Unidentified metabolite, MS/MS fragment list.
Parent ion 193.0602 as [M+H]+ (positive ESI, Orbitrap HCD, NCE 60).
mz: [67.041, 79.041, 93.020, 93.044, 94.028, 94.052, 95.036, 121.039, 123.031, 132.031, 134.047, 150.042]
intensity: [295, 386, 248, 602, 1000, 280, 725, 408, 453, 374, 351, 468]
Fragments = 150.042 C7H6N2O2+; 134.047 C7H6N2O+; 132.031 C7H4N2O+
Formula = C9H8N2O3
Groups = carboxylic acid, methoxy, pyridine, pyrazole
Smiles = COc1cccc2c(C(=O)O)cnn12
